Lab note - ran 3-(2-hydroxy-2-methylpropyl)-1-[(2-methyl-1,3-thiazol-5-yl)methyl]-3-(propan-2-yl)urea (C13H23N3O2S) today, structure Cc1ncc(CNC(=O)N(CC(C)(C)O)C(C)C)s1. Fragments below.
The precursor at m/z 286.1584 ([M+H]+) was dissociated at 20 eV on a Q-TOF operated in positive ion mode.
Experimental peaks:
abundant [30-100%]: [114.1286 [C7H16N+],132.1392 [C7H18NO+],155.0284 [C6H7N2OS+],268.1483 [C13H22N3OS+]]
less abundant [5-30%]: [72.0811 [C4H10N+],100.0222 [C4H6NS+],112.0221 [C5H6NS+],127.0876 [C6H11N2O+],140.1078 [C8H14NO+],157.1342 [C8H17N2O+],169.1346 [C9H17N2O+],286.1592 [C13H24N3O2S+]]
CCS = 171.4
